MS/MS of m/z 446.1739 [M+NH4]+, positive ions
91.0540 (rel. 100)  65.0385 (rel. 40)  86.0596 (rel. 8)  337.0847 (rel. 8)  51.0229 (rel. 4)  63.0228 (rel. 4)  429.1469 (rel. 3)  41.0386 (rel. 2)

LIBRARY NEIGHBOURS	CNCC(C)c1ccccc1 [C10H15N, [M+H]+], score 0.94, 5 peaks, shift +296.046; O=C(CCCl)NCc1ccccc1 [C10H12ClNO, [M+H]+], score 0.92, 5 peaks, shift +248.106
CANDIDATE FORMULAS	C22H24N2O5S (-1.2 ppm), C15H18F6N6O2 (+1.2 ppm), C20H21ClF4N4 (+2.3 ppm), C13H24N4O12 (+2.3 ppm); 115 CHNOPSFCl formulas within 5 ppm
FORMULA	C22H24N2O5S
SMILES	CCN1C(C(=O)N2CCOCC2)=C(OCc2ccccc2)c2ccccc2S1(=O)=O
INSTRUMENT	Orbitrap ID-X, MSn scans merged into one pseudo-MS2
COLLISION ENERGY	NCE 20/30/40/60 merged
